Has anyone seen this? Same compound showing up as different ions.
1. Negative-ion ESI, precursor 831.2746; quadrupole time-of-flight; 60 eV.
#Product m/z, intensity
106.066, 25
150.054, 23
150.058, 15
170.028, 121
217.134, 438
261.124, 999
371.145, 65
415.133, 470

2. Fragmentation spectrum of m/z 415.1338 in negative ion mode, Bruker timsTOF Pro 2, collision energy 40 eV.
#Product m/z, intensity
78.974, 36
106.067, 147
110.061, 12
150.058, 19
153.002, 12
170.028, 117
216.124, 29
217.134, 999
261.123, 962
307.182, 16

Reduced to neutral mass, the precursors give 416.1409 from 831.2746 as [2M-H]-; 416.1411 from 415.1338 as [M-H]-.
Formula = C21H24N2O5S
Fragments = from the [2M-H]- precursor, 415.133 C21H23N2O5S-; 261.124 C14H17N2O3-; 217.134 C13H17N2O-; 170.028 C7H8NO2S-
Smiles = Cc1cc(NC(=O)C2CCN(S(=O)(=O)Cc3ccccc3)CC2)ccc1C(=O)O
Name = 2-methyl-4-(1-phenylmethanesulfonylpiperidine-4-amido)benzoic acid
